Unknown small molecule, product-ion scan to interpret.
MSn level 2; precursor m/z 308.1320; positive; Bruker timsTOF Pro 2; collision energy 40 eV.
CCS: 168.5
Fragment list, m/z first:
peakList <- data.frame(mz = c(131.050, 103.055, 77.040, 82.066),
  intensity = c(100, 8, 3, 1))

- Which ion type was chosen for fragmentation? [M+H]+
- Formula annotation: C16H21NO3S
- Inferred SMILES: CCS(=O)(=O)C1CCN(Cc2coc3ccccc23)CC1
- Structure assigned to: 1-[(1-benzofuran-3-yl)methyl]-4-(ethanesulfonyl)piperidine
